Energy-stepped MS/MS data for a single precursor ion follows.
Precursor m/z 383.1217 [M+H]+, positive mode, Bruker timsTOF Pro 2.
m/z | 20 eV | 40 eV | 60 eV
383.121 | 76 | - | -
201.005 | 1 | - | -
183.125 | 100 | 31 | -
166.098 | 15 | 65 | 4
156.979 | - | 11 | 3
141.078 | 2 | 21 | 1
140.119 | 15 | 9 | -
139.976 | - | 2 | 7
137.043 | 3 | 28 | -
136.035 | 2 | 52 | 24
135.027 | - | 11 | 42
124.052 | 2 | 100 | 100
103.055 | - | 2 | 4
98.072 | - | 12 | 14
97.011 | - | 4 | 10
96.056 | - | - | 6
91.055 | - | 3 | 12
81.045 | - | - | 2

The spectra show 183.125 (C8H15N4O+) as the strongest signal at low energy, with 124.052 (C5H6N3O+) taking its place at high energy.
Q: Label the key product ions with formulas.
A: 183.125 C8H15N4O+; 166.098 C8H12N3O+; 156.979 C6H5OS2+; 141.078 C5H9N4O+; 140.119 C7H14N3+; 137.043 C8H9S+; 136.035 C8H8S+; 135.027 C8H7S+
Q: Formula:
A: C16H22N4O3S2
Q: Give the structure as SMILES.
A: Cc1cc(NC(=O)NC2CC(C)S(=O)(=O)c3sccc32)nn1C(C)C
